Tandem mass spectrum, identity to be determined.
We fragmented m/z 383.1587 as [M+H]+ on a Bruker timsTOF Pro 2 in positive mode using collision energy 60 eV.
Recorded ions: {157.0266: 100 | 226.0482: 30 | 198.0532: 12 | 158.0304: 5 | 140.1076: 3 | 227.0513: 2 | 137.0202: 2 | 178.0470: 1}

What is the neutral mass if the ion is [M+H]+? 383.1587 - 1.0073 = 382.1514 Da.
Taking C19H21F3N2O3 from the 108 candidates at 10 ppm (+2.6 ppm error, RDBE 9).
So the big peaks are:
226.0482 C11H7F3NO+, loss of C8H15NO2
198.0532 C10H7F3N+, loss of C9H15NO3
140.1076 C8H14NO+, loss of C11H8F3NO2
Substructure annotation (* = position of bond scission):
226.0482 *C(=O)c1cc2cc(C(F)(F)F)ccc2n1C
198.0532 *c1cc2cc(C(F)(F)F)ccc2n1C
Compound: Cn1c(C(=O)N2CCCCC2CCC(=O)O)cc2cc(C(F)(F)F)ccc21; Formula: C19H21F3N2O3
